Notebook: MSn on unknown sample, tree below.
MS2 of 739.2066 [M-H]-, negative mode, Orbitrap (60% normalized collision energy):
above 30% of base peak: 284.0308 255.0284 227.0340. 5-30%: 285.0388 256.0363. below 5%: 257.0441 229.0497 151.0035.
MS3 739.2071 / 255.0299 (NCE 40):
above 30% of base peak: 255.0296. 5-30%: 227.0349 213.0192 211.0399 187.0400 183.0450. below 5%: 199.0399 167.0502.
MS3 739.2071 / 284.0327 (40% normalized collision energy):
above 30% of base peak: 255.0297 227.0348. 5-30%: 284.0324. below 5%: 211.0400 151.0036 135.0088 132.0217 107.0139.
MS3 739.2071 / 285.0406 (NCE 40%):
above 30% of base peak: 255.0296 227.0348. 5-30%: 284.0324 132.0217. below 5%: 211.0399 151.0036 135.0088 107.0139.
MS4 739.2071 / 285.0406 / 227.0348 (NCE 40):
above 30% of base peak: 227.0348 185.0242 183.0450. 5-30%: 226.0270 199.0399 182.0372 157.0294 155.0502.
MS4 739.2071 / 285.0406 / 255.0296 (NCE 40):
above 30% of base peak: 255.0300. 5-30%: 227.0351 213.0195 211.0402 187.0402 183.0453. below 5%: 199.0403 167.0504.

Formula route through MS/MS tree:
C33H39O19-, minus C19H32O14 gives C14H7O5-
C33H39O19-, minus C18H31O13 gives C15H8O6-
C33H39O19-, minus C18H30O13 gives C15H9O6-, minus C2H2O2 gives C13H7O4-
C33H39O19-, minus C18H30O13 gives C15H9O6-, minus CH2O gives C14H7O5-
Neutral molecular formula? C33H40O19. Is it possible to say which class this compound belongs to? Phenylpropanoids and polyketides > Flavonoids > Flavonoid glycosides. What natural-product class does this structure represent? Shikimates and Phenylpropanoids; Flavonoids; Flavonols. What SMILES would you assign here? C(OC1OC(C)C(O)C(O)C1O)C1OC(Oc2c(-c3ccc(O)cc3)oc3cc(O)cc(O)c3c2=O)C(OC2OC(C)C(O)C(O)C2O)C(O)C1O. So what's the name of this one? Clitorin.
